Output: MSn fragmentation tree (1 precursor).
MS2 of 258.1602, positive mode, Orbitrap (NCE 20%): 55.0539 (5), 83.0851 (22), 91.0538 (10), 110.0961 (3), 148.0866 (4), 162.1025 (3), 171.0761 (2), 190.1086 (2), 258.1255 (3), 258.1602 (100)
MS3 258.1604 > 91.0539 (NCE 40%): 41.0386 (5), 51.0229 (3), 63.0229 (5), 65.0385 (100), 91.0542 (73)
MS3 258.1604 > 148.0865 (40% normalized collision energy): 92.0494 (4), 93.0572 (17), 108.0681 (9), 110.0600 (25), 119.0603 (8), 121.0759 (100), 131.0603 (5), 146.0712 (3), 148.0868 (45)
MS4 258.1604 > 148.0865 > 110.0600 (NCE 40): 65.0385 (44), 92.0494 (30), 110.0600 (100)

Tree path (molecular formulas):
C15H20N3O+ -(C8H13N3O)-> C7H7+
C15H20N3O+ -(C7H10O)-> C8H10N3+
adduct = [M+H]+
formula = C15H19N3O
smiles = Cc1cccn2c(NC(=O)C(C)C3CCC3)cnc12
